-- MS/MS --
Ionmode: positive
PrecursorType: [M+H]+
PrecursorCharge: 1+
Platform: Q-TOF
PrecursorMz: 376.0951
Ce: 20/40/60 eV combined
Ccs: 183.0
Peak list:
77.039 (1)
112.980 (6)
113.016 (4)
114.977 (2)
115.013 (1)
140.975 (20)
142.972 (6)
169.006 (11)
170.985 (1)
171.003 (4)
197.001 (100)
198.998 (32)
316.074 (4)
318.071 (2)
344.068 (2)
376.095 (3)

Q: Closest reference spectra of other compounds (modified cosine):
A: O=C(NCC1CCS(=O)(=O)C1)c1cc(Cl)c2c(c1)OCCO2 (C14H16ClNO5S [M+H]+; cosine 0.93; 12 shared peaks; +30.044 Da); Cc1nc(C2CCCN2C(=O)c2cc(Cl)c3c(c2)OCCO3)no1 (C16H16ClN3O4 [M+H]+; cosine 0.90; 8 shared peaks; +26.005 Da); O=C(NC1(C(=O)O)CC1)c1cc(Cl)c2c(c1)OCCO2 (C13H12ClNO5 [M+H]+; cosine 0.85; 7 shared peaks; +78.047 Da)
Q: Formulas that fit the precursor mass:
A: C10H11F6N7O2 (0.0 ppm), C18H10FN7O2 (-0.5 ppm), C19H18ClNO5 (+1.3 ppm), C14H15F6NO4 (-7.2 ppm), C12H18ClF4N5S (-7.8 ppm); 132 CHNOPSFCl formulas within 10 ppm
Q: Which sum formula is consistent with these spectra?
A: C19H18ClNO5
Q: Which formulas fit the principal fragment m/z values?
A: 316.074 C17H15ClNO3+, 197.001 C9H6ClO3+, 169.006 C8H6ClO2+, 140.975 C6H2ClO2+, 112.980 C5H2ClO+
Q: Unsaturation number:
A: 11
Q: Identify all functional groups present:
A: ester; amide; methoxy; benzene ring; aryl chloride
Q: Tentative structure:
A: COC(=O)C(Cc1ccccc1)NC(=O)c1cc(Cl)c2c(c1)OCCO2
Q: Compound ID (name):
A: methyl 2-[(8-chloro-2,3-dihydro-1,4-benzodioxin-6-yl)formamido]-3-phenylpropanoate
